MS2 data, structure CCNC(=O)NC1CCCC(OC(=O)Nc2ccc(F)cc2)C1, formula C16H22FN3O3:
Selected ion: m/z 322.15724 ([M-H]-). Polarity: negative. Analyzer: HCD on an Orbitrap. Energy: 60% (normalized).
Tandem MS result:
{"m_z": [41.99793,57.03388,69.03384,87.05549,95.04932,112.07582,114.09142,158.08096],
 "ab": [11,30,3,8,24,44,100,3]}
